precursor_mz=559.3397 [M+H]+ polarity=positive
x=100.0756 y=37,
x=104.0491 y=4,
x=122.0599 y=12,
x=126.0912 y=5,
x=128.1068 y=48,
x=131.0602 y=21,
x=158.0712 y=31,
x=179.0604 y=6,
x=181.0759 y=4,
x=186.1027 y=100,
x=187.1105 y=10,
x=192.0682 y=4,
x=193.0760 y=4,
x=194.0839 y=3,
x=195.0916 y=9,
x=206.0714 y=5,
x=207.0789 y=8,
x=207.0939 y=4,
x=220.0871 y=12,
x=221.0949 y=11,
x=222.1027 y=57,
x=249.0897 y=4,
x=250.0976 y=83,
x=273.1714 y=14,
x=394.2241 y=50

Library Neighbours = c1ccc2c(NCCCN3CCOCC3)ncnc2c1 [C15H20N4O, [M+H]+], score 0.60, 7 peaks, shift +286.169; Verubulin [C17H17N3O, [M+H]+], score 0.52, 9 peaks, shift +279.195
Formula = C32H42N6O3
Smiles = Cc1ccc(CCCO)c(NCc2ccc3nc(NCCCN4CCOCC4)n(Cc4nc(C)ccc4O)c3c2)c1
Instrument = Orbitrap ID-X, MSn scans merged into one pseudo-MS2
Collision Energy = NCE 15/20/30/40/60 merged
